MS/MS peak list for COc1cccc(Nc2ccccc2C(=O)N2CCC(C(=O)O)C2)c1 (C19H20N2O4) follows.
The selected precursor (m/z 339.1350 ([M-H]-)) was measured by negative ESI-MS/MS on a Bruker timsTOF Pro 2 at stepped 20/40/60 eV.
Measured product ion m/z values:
m/z 181.0528|108; 182.0609|413 <C12H8NO->; 183.0680|242; 198.0919|107 <C13H12NO->; 223.0873|182 <C14H11N2O->; 241.0976|297 <C14H13N2O2->; 295.1451|475 <C18H19N2O2->; 339.1352|999 <C19H19N2O4->
CCS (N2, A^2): 181.6
